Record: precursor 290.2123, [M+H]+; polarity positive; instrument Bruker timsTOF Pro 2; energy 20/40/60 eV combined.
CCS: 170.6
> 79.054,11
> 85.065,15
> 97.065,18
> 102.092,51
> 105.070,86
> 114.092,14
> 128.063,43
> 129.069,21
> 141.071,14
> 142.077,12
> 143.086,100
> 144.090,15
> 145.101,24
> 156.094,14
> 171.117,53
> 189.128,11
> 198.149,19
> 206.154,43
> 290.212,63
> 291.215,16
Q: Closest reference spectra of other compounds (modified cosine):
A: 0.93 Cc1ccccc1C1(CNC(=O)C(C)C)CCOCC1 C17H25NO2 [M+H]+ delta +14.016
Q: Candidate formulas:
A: C11H27N7S (+0.5 ppm), C15H28FNO3 (-1.0 ppm), C18H27NO2 (+2.9 ppm), C15H31NO2S (-8.7 ppm); 7 CHNOPSFCl formulas within 10 ppm
Q: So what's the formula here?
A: C18H27NO2
Q: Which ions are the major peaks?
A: 171.117 C13H15+, 143.086 C11H11+, 105.070 C8H9+
Q: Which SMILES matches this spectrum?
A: Cc1ccccc1C1(CNC(=O)CC(C)C)CCOCC1
